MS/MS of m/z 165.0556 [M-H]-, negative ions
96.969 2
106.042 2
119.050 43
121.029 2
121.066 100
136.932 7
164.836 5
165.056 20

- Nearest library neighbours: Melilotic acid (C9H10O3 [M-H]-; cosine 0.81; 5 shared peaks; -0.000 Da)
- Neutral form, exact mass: 166.0630
- Determine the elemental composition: C9H10O3
- Which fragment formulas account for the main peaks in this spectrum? 121.066 C8H9O-, 119.050 C8H7O-
- Which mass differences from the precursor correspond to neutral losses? CO2 (carbon dioxide) to 121.066, CH2O2 (formic acid (or H2O + CO)) to 119.050
- To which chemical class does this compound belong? Phenylpropanoic acids
- Please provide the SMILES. O=C(O)CCc1cccc(O)c1
- Chemical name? 3-(3-hydroxyphenyl)propanoic acid
- Instrument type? Orbitrap ID-X
- CE: 20% (normalized)
